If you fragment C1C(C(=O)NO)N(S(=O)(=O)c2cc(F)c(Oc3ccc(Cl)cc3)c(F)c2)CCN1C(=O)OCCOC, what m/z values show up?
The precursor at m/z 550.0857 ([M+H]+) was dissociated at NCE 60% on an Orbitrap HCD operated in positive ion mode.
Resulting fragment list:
59.0488 335 C3H7O+
81.0443 237 C4H5N2+
82.0522 180 C4H6N2+
83.0600 817 C4H7N2+
84.0678 544 C4H8N2+
111.0549 60 C5H7N2O+
126.0659 91 C5H8N3O+
143.0686 999 C5H9N3O2+
154.0734 157
155.0812 250 C7H11N2O2+
204.0379 37
239.0072 526 C12H6ClF2O+
